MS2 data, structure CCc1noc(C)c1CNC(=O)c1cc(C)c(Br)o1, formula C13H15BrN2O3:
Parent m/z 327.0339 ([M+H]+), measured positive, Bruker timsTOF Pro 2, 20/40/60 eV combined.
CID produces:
Mz 82.0658, relInt 13, assignment C5H8N+; Mz 96.0448, relInt 70, assignment C5H6NO+; Mz 96.0812, relInt 9, assignment C6H10N+; Mz 112.0762, relInt 70, assignment C6H10NO+; Mz 124.0759, relInt 39, assignment C7H10NO+; Mz 130.9495, relInt 38, assignment C4H4Br+; Mz 186.9394, relInt 100, assignment C6H4BrO2+; Mz 203.9655, relInt 23, assignment C6H7BrNO2+; Mz 215.9663, relInt 15, assignment C7H7BrNO2+; Mz 327.0343, relInt 82, assignment C13H16BrN2O3+
Ion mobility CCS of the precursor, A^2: 170.9
